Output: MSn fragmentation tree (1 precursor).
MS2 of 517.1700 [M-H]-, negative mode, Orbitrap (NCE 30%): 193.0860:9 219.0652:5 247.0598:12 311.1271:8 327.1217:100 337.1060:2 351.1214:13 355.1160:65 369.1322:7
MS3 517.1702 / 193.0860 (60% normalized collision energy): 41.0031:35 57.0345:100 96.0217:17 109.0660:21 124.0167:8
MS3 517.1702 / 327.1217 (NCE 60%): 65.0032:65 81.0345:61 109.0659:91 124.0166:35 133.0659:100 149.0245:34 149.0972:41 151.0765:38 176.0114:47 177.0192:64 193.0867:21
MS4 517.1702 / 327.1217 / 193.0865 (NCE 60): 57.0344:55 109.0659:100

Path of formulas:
C26H29O11-, minus C15H16O8 gives C11H13O3-
C26H29O11-, minus C7H10O6 gives C19H19O5-, minus C8H6O2 gives C11H13O3-
Neutral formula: C26H30O11. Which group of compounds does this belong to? Flavonoid glycosides. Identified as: Phellamurin. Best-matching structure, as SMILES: CC(C)=CCc1c(OC2OC(CO)C(O)C(O)C2O)cc(O)c2c1OC(c1ccc(O)cc1)C(O)C2=O. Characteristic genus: Phellodendron.
